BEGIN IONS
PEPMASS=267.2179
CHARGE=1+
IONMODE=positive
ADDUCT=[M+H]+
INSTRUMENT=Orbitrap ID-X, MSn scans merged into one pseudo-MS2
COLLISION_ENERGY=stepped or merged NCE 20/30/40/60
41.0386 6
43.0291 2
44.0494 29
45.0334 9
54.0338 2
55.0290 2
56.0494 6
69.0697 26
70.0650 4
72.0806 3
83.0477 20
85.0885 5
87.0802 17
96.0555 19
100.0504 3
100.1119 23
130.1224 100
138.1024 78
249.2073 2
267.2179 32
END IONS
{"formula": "C14H26N4O", "precursor_ion": "C14H27N4O+", "fragments": "138.1024 C7H12N3+, 130.1224 C7H16NO+, 100.1119 C6H14N+, 96.0555 C4H6N3+, 87.0802 C5H11O+, 83.0477 C3H5N3+, 69.0697 C5H9+, 44.0494 C2H6N+", "rdbe": "4", "smiles": "n1nc(CN(C)C(C)C(C)(C)O)n2c1CCCCC2"}
